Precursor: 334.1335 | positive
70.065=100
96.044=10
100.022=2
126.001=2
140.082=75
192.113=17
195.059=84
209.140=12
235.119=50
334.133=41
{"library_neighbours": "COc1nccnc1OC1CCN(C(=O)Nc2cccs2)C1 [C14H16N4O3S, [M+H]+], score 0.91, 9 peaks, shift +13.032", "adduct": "[M+H]+", "neutral_mass": "333.1259", "candidate_formulas": "C15H19N5O2S (+0.8 ppm), C12H17F2N5O4 (+4.1 ppm), C13H24N3O3PS (-4.1 ppm), C10H19F4N5OS (+4.7 ppm); 29 CHNOPSFCl formulas within 5 ppm", "formula": "C15H19N5O2S", "fragments": "235.119 C11H15N4O2+; 209.140 C10H17N4O+; 195.059 C9H11N2OS+; 192.113 C10H14N3O+; 140.082 C6H10N3O+; 96.044 C5H6NO+; 70.065 C4H8N+", "smiles": "CN(C)c1ccc(OC2CCN(C(=O)Nc3cccs3)C2)nn1", "instrument": "Orbitrap ID-X", "collision_energy": "NCE 20%"}
